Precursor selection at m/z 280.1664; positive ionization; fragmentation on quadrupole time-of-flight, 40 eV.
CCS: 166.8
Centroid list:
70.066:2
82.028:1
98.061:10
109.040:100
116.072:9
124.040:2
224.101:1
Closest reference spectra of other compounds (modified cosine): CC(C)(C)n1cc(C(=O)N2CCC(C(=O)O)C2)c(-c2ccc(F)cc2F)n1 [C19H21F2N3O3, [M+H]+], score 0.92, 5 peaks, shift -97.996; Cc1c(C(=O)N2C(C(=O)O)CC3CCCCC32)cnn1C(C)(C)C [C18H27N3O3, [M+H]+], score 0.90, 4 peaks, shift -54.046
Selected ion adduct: [M+H]+
Anyone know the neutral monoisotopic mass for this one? 279.1583
Formulas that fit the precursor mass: C11H22FN3O4 (-1.1 ppm), C12H26NO4P (-2.9 ppm), C14H21N3O3 (+3.0 ppm), C14H21F4N (-6.8 ppm); 12 CHNOPSFCl formulas within 10 ppm
Which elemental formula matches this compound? C14H21N3O3
What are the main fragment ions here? 116.072 C5H10NO2+; 109.040 C5H5N2O+; 98.061 C5H8NO+
Annotated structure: Cc1c(C(=O)N2CCC(C(=O)O)C2)cnn1C(C)(C)C
Assigned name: 1-(1-tert-butyl-5-methyl-1H-pyrazole-4-carbonyl)pyrrolidine-3-carboxylic acid
